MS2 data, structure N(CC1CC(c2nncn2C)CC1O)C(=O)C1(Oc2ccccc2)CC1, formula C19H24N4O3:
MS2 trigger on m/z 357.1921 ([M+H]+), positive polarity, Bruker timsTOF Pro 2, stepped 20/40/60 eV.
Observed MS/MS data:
79.0555=0.059 C6H7+
105.0709=0.127 C8H9+
133.0658=0.117 C9H9O+
147.0797=0.079
162.1034=0.519 C9H12N3+
179.1297=0.056 C9H15N4+
339.1829=0.441 C19H23N4O2+
357.1937=1.000 C19H25N4O3+
